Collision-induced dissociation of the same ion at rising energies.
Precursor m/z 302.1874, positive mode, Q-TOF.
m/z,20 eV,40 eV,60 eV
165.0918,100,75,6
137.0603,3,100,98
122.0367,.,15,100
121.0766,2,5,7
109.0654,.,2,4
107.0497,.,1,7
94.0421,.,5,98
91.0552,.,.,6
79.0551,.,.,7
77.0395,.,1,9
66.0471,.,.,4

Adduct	[M+H]+
Fragments	165.0918 C10H13O2+; 137.0603 C8H9O2+
Formula	C17H23N3O2
Smiles	CCOc1cc(CNC2CCCc3cn[nH]c32)ccc1OC
Name	N-[(3-ethoxy-4-methoxyphenyl)methyl]-4,5,6,7-tetrahydro-1H-indazol-7-amine
